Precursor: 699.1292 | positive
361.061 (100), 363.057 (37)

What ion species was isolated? [2M+Na]+
What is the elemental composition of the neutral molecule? C15H16Cl2N4O
Degree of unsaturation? 9
MS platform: Bruker timsTOF Pro 2
Collision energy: stepped 20/40/60 eV
CCS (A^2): 235.4
